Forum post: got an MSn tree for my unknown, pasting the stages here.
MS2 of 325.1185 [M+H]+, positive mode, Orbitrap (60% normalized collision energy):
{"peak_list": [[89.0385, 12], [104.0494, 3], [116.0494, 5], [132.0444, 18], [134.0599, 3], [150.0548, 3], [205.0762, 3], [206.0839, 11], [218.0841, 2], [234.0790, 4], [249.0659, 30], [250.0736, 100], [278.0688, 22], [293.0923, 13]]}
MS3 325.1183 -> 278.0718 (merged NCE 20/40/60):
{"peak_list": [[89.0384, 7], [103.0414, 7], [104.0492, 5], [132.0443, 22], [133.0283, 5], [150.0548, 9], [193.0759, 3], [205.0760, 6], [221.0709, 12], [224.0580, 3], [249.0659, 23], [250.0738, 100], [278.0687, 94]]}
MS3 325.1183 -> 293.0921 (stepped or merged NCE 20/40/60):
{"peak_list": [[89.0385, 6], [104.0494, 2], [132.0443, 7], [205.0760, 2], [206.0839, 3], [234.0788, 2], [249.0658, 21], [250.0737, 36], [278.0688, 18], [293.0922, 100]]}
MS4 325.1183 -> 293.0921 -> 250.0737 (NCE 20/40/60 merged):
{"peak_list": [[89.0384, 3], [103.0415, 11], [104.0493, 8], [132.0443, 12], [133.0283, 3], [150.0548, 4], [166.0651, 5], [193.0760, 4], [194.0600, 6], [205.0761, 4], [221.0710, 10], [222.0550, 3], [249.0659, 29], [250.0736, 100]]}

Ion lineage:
C18H17N2O4+ -(CH4O)-> C17H13N2O3+ -(C2H3O)-> C15H10N2O2+
formula: C18H16N2O4
smiles: COC(=O)c1ncn(-c2ccc(OC)cc2)c1-c1ccccc1O
